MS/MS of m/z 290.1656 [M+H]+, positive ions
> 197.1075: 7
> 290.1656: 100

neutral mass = 289.1579
candidate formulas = C19H19N3 (+1.5 ppm), C8H22ClF2N7 (-3.5 ppm), C11H23N5O2S (+3.7 ppm); 7 CHNOPSFCl formulas within 5 ppm
formula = C19H19N3
fragments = 197.1075 C13H13N2+
class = Benzenoids / Triphenyl compounds
groups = aniline nitrogen; benzene ring
smiles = Nc1ccc(C(c2ccc(N)cc2)c2ccc(N)cc2)cc1
instrument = Orbitrap ID-X
collision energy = NCE 20
